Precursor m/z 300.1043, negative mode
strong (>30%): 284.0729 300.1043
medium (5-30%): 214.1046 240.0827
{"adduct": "[M-H]-", "formula": "C17H16FNO3", "precursor_ion": "C17H15FNO3-", "smiles": "CC1(C)CC(=O)c2c(O)cc(=O)n(-c3ccc(F)cc3)c2C1", "instrument": "Orbitrap ID-X", "collision_energy": "stepped or merged NCE 20/60"}
